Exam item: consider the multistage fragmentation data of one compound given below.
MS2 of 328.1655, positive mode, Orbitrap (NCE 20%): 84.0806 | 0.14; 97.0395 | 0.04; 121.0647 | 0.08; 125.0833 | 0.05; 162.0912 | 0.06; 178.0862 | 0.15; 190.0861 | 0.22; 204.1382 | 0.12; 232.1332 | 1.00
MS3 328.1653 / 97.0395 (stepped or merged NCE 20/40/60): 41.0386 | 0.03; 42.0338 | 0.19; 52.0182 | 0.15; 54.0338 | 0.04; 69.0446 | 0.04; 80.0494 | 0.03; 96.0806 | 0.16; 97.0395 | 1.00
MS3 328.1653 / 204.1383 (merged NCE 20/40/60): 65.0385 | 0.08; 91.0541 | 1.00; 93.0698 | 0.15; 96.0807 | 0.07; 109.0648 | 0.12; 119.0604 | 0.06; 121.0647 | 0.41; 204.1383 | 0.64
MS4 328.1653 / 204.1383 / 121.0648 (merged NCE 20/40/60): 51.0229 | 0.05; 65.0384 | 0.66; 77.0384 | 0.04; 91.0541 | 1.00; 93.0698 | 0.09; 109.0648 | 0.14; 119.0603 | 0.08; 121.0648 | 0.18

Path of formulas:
C18H22N3O3+, minus C14H17NO2 gives C4H5N2O+
C18H22N3O3+, minus C5H4N2O2 gives C13H18NO+, minus C5H9N gives C8H9O+
So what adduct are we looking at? [M+H]+
Provide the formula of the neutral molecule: C18H21N3O3
Structure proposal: Cc1ccccc1OCC(=O)N1CCC(Oc2cccnn2)CC1
